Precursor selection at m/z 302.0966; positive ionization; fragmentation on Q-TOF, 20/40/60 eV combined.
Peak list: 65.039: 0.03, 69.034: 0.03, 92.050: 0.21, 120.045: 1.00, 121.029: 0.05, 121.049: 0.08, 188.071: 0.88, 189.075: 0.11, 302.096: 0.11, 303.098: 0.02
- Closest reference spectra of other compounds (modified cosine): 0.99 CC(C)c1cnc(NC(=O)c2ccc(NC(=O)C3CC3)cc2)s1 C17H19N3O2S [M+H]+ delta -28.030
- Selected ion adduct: [M+H]+
- Monoisotopic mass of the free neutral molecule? 301.0885
- Formula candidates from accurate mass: C15H15N3O2S (+2.7 ppm), C10H16ClN7S (+5.6 ppm), C9H15ClF3N5O (-8.0 ppm); 42 CHNOPSFCl formulas within 10 ppm
- What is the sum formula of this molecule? C15H15N3O2S
- Fragmentation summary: 188.071 C11H10NO2+, 120.045 C7H6NO+, 92.050 C6H6N+, 69.034 C4H5O+
- Which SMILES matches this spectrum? Cc1cnc(NC(=O)c2ccc(NC(=O)C3CC3)cc2)s1
